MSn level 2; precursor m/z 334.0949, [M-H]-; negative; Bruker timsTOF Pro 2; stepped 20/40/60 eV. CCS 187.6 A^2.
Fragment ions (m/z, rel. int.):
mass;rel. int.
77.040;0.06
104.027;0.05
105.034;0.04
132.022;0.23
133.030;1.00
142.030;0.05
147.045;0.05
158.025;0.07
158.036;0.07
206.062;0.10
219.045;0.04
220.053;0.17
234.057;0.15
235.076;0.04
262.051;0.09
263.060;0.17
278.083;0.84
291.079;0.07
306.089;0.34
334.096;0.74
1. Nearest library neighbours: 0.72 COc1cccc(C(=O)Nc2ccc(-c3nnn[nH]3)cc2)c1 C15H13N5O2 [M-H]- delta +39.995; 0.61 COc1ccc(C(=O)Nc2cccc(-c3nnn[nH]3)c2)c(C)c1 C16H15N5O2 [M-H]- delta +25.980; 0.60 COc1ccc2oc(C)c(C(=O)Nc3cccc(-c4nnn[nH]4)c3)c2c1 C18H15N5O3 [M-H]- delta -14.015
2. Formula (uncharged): C17H13N5O3
3. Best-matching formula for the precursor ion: C17H12N5O3-
4. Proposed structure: COc1cccc2cc(C(=O)Nc3cccc(-c4nnn[nH]4)c3)oc12
